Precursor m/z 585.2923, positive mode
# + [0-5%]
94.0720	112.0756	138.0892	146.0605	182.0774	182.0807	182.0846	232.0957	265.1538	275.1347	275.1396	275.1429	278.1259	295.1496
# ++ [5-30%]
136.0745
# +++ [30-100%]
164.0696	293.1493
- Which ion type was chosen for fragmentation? [2M+H]+
- Neutral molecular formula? C15H20N2O4
- Formula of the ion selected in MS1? C30H41N4O8+
- Which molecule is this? rac-(3R,4R)-1-[2-hydroxy-6-(propan-2-yl)pyridine-4-carbonyl]-4-methylpyrrolidine-3-carboxylic acid
- Candidate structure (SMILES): CC(C)c1cc(C(=O)N2CC(C)C(C(=O)O)C2)cc(O)n1
- Instrument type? Bruker timsTOF Pro 2
- Collision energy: 60 eV
- CCS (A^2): 241.4
